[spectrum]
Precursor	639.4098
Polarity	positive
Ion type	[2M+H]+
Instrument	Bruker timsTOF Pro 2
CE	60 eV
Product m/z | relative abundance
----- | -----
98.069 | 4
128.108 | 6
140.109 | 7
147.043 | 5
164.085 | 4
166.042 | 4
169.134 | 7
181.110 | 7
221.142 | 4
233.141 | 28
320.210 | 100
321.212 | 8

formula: C16H25N5O2
precursor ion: C32H51N10O4+
smiles: Cc1nnc2n1CC(C(=O)NCC1(N3CCOCC3)CC1)CC2
